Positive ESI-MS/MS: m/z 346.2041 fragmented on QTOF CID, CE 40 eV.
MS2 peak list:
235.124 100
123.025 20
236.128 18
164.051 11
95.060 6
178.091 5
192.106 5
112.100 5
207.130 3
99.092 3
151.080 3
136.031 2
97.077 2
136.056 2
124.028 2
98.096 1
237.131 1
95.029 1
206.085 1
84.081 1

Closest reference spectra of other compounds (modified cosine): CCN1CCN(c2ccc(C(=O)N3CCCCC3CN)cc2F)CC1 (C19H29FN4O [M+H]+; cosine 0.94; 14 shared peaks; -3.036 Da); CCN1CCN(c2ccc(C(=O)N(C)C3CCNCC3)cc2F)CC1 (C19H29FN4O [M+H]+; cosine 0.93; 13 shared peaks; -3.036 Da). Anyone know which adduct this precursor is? [M+H]+. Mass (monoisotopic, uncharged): 345.1965. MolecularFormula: C18H24FN5O. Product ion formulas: 235.124 C13H16FN2O+; 178.091 C10H11FN2+; 164.051 C9H7FNO+; 123.025 C7H4FO+; 95.060 C5H7N2+. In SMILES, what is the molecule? CCN1CCN(c2ccc(C(=O)NCc3nccn3C)cc2F)CC1.
